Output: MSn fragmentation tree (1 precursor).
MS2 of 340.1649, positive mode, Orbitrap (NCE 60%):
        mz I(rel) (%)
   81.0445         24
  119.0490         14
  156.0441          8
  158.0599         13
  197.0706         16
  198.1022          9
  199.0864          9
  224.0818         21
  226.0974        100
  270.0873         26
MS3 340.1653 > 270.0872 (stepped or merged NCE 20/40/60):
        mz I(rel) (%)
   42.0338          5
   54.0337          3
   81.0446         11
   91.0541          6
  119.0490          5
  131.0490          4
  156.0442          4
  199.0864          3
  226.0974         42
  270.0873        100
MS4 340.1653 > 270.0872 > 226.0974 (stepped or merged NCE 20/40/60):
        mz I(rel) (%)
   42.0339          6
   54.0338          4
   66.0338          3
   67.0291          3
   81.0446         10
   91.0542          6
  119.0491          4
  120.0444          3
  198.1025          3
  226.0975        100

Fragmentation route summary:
C19H22N3O3+ -(C5H10)-> C14H12N3O3+ -(CO2)-> C13H12N3O+
Adduct: [M+H]+
Formula: C19H21N3O3
Smiles: Cc1cc(-c2ccc(OCCC(C)C)cc2)nc2cc(C(=O)O)nn12
